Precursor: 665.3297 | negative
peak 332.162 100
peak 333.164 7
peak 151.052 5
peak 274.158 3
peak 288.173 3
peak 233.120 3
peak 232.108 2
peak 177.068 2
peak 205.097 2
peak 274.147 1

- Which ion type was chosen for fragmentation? [2M-H]-
- Monoisotopic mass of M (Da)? 333.1689
- What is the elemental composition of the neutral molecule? C17H23N3O4
- Annotated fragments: 332.162 C17H22N3O4-; 274.158 C15H20N3O2-; 151.052 C7H7N2O2-
- Annotated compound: 2-[(cyclopropylmethyl)[3-(6-methyl-2-oxo-1,2-dihydropyridine-3-amido)cyclobutyl]amino]acetic acid
- Identify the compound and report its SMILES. Cc1ccc(C(=O)NC2CC(N(CC(=O)O)CC3CC3)C2)c(=O)[nH]1
- Which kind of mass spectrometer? Bruker timsTOF Pro 2
- Which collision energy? stepped 20/40/60 eV
- Collision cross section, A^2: 254.6
